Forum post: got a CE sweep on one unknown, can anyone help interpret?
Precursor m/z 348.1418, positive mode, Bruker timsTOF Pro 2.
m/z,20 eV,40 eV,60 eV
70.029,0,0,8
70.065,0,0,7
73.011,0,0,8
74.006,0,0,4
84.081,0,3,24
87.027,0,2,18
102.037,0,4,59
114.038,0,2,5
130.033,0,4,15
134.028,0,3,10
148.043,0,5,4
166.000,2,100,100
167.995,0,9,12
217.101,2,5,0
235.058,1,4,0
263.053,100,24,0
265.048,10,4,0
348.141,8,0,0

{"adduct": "[M+H]+", "formula": "C14H25N3O3S2", "smiles": "O=C(C1CCCN1S(=O)(=O)N1CCCCC1)N1CCSCC1", "name": "4-[1-(piperidine-1-sulfonyl)pyrrolidine-2-carbonyl]thiomorpholine"}
